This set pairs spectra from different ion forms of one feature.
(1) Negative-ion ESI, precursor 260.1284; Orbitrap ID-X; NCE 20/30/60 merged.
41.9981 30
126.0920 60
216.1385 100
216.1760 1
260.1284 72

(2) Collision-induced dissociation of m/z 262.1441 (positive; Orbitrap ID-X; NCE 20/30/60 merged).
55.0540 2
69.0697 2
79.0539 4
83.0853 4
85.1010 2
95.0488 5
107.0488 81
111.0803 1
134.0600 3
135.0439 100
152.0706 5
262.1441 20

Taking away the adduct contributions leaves 261.1357 from 260.1284 as [M-H]-; 261.1368 from 262.1441 as [M+H]+.
Question: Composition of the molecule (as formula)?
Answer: C15H19NO3
Question: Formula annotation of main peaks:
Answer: from the [M-H]- precursor, 216.1385 C14H18NO-; 126.0920 C7H12NO-; 41.9981 CNO-
Question: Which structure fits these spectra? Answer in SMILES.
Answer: c1cc(C(=O)O)ccc1CNC(=O)CCC1CCC1
